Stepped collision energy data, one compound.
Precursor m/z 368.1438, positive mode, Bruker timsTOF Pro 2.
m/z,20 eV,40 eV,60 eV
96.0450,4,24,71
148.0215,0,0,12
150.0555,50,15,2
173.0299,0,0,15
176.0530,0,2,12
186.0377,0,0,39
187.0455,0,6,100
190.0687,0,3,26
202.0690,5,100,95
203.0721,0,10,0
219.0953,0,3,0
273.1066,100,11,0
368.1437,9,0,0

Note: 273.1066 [C15H17N2OS+] is the top peak at low CE, replaced by 187.0455 [C11H9NS+] once the energy is high.
Adduct	[M+H]+
Fragments	273.1066 C15H17N2OS+; 202.0690 C12H12NS+; 190.0687 C11H12NS+; 187.0455 C11H9NS+; 186.0377 C11H8NS+; 176.0530 C10H10NS+; 173.0299 C10H7NS+; 150.0555 C8H8NO2+
Formula	C20H21N3O2S
Smiles	c1ccn(CCC(=O)N2CCCC(c3nc4ccccc4s3)C2)c(=O)c1
